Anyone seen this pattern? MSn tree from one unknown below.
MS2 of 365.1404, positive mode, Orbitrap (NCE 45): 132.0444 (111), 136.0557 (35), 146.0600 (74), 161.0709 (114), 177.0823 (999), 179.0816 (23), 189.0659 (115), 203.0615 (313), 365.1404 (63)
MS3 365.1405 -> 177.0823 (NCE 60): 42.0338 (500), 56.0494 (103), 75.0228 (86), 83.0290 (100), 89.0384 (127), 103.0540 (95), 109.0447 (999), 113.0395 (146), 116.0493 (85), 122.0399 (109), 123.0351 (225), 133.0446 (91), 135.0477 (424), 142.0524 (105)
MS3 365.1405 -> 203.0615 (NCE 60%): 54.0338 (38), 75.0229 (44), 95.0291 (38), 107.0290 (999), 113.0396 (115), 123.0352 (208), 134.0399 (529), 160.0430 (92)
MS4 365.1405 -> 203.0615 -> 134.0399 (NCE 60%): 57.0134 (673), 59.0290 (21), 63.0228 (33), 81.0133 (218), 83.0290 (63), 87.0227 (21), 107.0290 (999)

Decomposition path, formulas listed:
C20H18FN4O2+ -(C10H8N2O2)-> C10H10FN2+
C20H18FN4O2+ -(C9H10N2O)-> C11H8FN2O+
Which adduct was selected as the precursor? [M+H]+. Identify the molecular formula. C20H17FN4O2. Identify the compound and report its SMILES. Cn1nc(-c2ccc(F)cc2)cc1C(=O)Nc1ccc2c(c1)C(=O)NCC2.
